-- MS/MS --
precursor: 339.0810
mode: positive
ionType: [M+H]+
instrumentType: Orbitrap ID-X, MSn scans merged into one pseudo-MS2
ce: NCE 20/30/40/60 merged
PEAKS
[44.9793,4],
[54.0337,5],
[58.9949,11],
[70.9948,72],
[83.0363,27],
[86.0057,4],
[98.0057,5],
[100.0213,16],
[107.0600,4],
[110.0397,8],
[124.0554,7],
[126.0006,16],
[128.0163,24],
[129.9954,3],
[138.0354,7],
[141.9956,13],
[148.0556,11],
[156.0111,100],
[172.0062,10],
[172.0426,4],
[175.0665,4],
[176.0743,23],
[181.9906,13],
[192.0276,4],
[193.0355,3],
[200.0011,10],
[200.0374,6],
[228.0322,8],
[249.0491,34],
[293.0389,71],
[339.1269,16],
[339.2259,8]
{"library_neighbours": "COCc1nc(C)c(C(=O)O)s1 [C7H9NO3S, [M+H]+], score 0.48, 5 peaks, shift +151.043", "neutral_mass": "338.0737", "candidate_formulas": "C15H15FN2O4S (+0.2 ppm), C13H17F2O6P (+1.9 ppm), C8H10ClF3N10 (+2.0 ppm), C11H22F3O2PS2 (-4.1 ppm), C17H16ClFO4 (+4.8 ppm); 54 CHNOPSFCl formulas within 5 ppm", "formula": "C15H15FN2O4S", "precursor_ion": "C15H16FN2O4S+", "fragments": "293.0389 C13H10FN2O3S+; 156.0111 C6H6NO2S+; 70.9948 C3H3S+", "smiles": "CCOC(=O)C=C1SCC(=O)N1CC(=O)Nc1cccc(F)c1"}
